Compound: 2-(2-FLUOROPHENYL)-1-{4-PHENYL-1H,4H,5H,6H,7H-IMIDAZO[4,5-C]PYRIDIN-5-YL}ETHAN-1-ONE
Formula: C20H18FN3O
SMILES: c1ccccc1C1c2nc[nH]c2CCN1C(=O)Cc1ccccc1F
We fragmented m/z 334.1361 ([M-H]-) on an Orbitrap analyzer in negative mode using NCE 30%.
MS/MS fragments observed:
HIGH, >30%: 41.998 [CNO-] 169.076 [C11H9N2-]
MID, 5-30%: 109.045 [C7H6F-] 132.044 [C8H6NO-] 152.050 167.060 [C11H7N2-] 198.102 [C12H12N3-] 224.081 [C13H10N3O-]
LOW, <5%: 93.045 [C5H5N2-]
